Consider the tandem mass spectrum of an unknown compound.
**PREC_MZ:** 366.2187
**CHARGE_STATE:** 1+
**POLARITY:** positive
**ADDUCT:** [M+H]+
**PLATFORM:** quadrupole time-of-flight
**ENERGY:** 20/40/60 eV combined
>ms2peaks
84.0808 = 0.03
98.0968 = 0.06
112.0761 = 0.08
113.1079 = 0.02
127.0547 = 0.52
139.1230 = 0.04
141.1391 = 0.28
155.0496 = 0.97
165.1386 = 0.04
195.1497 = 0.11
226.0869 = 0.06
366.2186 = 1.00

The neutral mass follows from [M+H]+ as 366.2187 - 1.0073 = 365.2114 Da.
Searched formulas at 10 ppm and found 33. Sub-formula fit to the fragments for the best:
C13H29FN7O2P +2.7 ppm, 100%
C22H27N3O2 +3.0 ppm, 100%
C15H24FN9O +7.2 ppm, 97%
Equal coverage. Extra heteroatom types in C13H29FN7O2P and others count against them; C22H27N3O2 stands (+3.0 ppm, RDBE 11).
With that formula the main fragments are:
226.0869 C14H12NO2+, loss of C8H16N2
195.1497 C11H19N2O+, loss of C11H9NO
155.0496 C11H7O+, loss of C11H21N3O
141.1391 C8H17N2+, loss of C14H11NO2
127.0547 C10H7+, loss of C12H21N3O2
112.0761 C6H10NO+, loss of C16H18N2O
98.0968 C6H12N+, loss of C16H16N2O2
Give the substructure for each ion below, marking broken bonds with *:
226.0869 *C(=O)CCNC(=O)c1ccc2ccccc2c1
195.1497 *CCC(=O)N1CCCN2CCCC2C1
155.0496 *C(=O)c1ccc2ccccc2c1
141.1391 *N1CCCN2CCCC2C1
Output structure O=C(NCCC(=O)N1CCCN2CCCC2C1)c1ccc2ccccc2c1, formula C22H27N3O2.
The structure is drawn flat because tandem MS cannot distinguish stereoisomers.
